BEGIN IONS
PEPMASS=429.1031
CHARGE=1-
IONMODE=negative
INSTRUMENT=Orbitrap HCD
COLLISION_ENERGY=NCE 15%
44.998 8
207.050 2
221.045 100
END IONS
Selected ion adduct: [M+HCOO]-. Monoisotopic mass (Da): 384.1056. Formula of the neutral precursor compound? C17H20O10. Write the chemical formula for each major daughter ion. 221.045 C11H9O5-, 44.998 CHO2-. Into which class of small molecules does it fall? Coumarin glycosides. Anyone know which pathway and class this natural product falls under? Shikimates and Phenylpropanoids; Coumarins. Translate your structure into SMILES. COc1cc2ccc(=O)oc2c(OC)c1OC1OC(CO)C(O)C(O)C1O. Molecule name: Calycanthoside. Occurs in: Eleutherococcus senticosus, Salsola laricifolia and others.
